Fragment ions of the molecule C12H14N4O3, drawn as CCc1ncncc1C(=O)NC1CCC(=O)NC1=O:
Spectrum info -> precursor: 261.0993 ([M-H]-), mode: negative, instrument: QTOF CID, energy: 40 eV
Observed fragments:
large (above 30% of base peak) at m/z 109.041 [C5H5N2O-], 107.063 [C6H7N2-], 128.035.
medium (5-30%) at m/z 127.050 [C5H7N2O2-], 82.029 [C4H4NO-], 150.071, 107.057, 128.038, 133.026, 160.049, 107.070, 190.061 [C9H8N3O2-].
Collision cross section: 158.7
